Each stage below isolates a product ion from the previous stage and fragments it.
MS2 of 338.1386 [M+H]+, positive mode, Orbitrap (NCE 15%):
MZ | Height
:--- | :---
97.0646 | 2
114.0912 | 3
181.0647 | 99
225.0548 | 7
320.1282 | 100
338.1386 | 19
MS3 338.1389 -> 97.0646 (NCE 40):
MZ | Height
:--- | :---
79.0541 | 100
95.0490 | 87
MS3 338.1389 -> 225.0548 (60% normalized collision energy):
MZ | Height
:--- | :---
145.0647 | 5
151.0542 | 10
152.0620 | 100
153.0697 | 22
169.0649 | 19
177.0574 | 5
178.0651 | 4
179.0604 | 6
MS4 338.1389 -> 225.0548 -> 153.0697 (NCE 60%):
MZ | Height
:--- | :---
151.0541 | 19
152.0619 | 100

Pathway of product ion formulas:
C20H20NO4+ -(C14H11NO3)-> C6H9O+
C20H20NO4+ -(C6H11NO)-> C14H9O3+ -(C2O3)-> C12H9+
Question: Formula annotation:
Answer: C20H19NO4
Question: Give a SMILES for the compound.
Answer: O=C(O)c1ccccc1-c1ccccc1C(=O)NC1CC2CCC1O2
